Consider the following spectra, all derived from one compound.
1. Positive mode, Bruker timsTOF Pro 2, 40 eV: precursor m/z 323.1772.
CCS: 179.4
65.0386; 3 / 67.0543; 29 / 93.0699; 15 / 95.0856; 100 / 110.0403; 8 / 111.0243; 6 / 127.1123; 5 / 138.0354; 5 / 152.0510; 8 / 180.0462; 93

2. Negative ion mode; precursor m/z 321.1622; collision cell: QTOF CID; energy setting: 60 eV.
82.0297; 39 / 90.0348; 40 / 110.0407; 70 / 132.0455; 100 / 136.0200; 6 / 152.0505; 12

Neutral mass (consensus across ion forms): 322.1699 from 323.1772 as [M+H]+; 322.1695 from 321.1622 as [M-H]-
What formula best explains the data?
C17H23FN2O3
Major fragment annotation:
from the [M+H]+ precursor, 180.0462 C9H7FNO2+; 152.0510 C8H7FNO+; 95.0856 C7H11+; 93.0699 C7H9+; 67.0543 C5H7+
What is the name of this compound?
5-acetamido-2-fluoro-N-(3-methoxy-2,2,3-trimethylcyclobutyl)benzamide
Translate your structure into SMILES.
CC1(C)C(NC(=O)c2cc(NC(C)=O)ccc2F)CC1(C)OC
